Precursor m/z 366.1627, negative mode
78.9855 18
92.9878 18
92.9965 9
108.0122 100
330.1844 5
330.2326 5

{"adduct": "[M+Cl]-", "formula": "C15H29N3O3S", "smiles": "C(NC(=O)CS(=O)(=O)NC)C1(N2CCCCC2)CCCCC1", "instrument": "Bruker timsTOF Pro 2", "collision_energy": "40 eV", "ccs": "185.0"}
